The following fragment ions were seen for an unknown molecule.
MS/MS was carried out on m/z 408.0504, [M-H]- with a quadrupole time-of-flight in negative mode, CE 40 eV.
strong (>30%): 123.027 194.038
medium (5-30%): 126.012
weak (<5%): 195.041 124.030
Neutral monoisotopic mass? 409.0573
Formula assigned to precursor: C19H19ClNO3S2-
Note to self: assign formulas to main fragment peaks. 123.027 C7H7S-
Composition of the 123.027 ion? C7H7S-
The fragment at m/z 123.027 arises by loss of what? C12H12ClNO3S
Identify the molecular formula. C19H20ClNO3S2
Unsaturation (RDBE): 10
List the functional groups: amide, sulfone, thioether, benzene ring, aryl chloride
Translate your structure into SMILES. Cc1ccc(SCCNC(=O)C2(S(=O)(=O)c3ccc(Cl)cc3)CC2)cc1
Name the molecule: 1-(4-chlorobenzenesulfonyl)-N-{2-[(4-methylphenyl)sulfanyl]ethyl}cyclopropane-1-carboxamide
